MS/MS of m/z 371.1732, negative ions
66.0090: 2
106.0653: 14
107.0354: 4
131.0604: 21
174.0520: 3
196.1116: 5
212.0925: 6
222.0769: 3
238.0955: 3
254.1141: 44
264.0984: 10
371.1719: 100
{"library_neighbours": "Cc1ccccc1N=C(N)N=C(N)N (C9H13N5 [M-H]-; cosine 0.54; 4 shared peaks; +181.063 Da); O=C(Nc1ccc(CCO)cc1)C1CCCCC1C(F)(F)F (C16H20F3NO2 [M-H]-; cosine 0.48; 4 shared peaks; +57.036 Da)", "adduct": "[M-H]-", "neutral_mass": "372.1811", "formula": "C20H20N8", "name": "GNF-Pf-285", "smiles": "Cc1ccc(Nc2nc3c(N)nnc(N)c3nc2Nc2ccc(C)cc2)cc1", "instrument": "Orbitrap ID-X", "collision_energy": "merged NCE 20/60"}
